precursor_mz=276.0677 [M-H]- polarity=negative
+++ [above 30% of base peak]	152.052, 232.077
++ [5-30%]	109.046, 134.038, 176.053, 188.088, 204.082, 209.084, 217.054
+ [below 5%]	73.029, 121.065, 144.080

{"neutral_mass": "277.0750", "formula": "C14H12FNO4", "fragments": "232.077 C13H11FNO2-, 204.082 C12H11FNO-, 188.088 C12H11FN-, 152.052 C8H7FNO-, 121.065 C8H9O-, 109.046 C7H6F-", "neutral_losses": "CO2 (carbon dioxide) to 232.077", "smiles": "Cc1cc(F)cc(C(=O)NCc2ccc(C(=O)O)o2)c1", "instrument": "Bruker timsTOF Pro 2", "collision_energy": "stepped 20/40 eV", "ccs": "165.3"}
